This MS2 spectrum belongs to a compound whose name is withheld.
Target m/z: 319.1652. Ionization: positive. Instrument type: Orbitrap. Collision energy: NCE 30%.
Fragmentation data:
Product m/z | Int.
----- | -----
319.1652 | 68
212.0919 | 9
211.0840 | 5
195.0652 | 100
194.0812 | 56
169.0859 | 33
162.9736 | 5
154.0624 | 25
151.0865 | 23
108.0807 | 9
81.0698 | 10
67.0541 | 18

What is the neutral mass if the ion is [M+H]+? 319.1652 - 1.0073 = 318.1579 Da.
Q: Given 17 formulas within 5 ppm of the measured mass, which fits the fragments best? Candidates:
C17H22N2O4 -0.1 ppm, 98%
C8H24FN6O4P -0.5 ppm, 78%
C15H24F2N2OS +0.6 ppm, 98%
C12H25F3N2O2S -3.0 ppm, 78%
Parsimony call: C17H22N2O4 (-0.1 ppm, RDBE 8) beats C15H24F2N2OS, which covers the fragments equally but needs more heteroatom kinds.
Key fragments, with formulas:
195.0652 C10H11O4+, loss of C7H12N2
194.0812 C10H12NO3+, loss of C7H11NO
169.0859 C9H13O3+, loss of C8H10N2O
154.0624 C8H10O3+, loss of C9H13N2O
151.0865 C8H11N2O+, loss of C9H12O3
81.0698 C6H9+, loss of C11H14N2O4
67.0541 C5H7+, loss of C12H16N2O4
All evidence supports C17H22N2O4 with the connectivity COc1cc(C(=O)NN=C2CC3CCC2C3)cc(OC)c1OC.
